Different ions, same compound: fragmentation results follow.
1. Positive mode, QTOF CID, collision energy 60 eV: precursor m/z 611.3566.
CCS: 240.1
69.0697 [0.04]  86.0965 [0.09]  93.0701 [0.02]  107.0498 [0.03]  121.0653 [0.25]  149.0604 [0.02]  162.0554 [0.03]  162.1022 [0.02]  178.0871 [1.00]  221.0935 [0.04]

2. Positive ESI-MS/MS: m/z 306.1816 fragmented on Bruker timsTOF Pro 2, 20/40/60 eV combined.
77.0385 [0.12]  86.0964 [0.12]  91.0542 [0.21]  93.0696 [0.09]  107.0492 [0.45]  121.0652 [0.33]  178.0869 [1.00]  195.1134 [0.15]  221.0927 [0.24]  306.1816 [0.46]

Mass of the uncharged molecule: 305.1747 from 611.3566 as [2M+H]+, 305.1743 from 306.1816 as [M+H]+.
FORMULA: C16H23N3O3
FRAGMENTS: from the [2M+H]+ precursor, 221.0935 C11H13N2O3+; 178.0871 C10H12NO2+; 121.0653 C8H9O+; 86.0965 C5H12N+; 69.0697 C5H9+
SMILES: c1(CNC(=O)NCC2CC2C)cccc(OCC(=O)NC)c1
